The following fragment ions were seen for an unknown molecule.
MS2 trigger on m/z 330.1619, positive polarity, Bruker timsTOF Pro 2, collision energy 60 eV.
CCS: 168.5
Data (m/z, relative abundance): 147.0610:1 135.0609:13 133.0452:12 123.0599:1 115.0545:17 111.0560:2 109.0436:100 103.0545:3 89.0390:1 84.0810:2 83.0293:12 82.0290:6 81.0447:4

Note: [M+H]+ assumed; M = 330.1619 - 1.0073 = 329.1546 Da.
Of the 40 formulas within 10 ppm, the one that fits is C18H20FN3O2 (+2.0 ppm, RDBE 10).
What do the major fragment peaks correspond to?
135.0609 C9H8F+, loss of C9H13N3O2
133.0452 C9H6F+, loss of C9H15N3O2
115.0545 C9H7+, loss of C9H14FN3O2
109.0436 C7H6F+, loss of C11H15N3O2; fluorobenzyl
82.0290 C4H4NO+, loss of C14H17FN2O
81.0447 C4H5N2+, loss of C14H16FNO2
Which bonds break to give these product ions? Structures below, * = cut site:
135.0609 *CC(*)Cc1ccccc1F
133.0452 *CC(*)Cc1ccccc1F
109.0436 *Cc1ccccc1F
81.0447 *c1ccnc(*)n1
It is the C18H20FN3O2 compound drawn as COc1nccc(C(=O)N2CCCCC2Cc2ccccc2F)n1.
